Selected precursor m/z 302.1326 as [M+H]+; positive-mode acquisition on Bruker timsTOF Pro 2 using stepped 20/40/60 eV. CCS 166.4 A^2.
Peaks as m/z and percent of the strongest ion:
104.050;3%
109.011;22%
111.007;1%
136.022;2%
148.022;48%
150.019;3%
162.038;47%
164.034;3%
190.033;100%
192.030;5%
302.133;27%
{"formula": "C16H19N3OS", "rdbe": "9", "groups": "amide; nitrile; benzene ring; thiazole", "smiles": "CC(C)N(CCC#N)C(=O)CCc1nc2ccccc2s1"}
